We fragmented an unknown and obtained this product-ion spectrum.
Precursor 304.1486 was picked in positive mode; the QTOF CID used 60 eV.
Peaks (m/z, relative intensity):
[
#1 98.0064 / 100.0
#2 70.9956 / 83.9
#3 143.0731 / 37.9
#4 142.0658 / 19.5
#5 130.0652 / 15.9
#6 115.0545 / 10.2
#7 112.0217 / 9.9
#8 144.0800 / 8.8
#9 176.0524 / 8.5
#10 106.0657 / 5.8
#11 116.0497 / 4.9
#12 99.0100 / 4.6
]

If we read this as [M+H]+, the neutral should be 304.1486 - 1.0073 = 303.1413 Da.
Candidates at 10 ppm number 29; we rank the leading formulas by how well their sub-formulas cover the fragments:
C16H21N3OS +2.6 ppm, 70%
C9H18FN9S +7.7 ppm, 64%
C13H25N3OS2 -8.5 ppm, 37%
Top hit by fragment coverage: C16H21N3OS [+2.6 ppm, RDBE 8]
Explained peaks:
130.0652 C9H8N+, loss of C7H14N2OS
116.0497 C8H6N+, loss of C8H16N2OS
106.0657 C7H8N+, loss of C9H14N2OS
98.0064 C4H4NS+, loss of C12H18N2O
Output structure CC(C)(C)c1nc(CNc2ccc(CC(N)=O)cc2)cs1, formula C16H21N3OS.
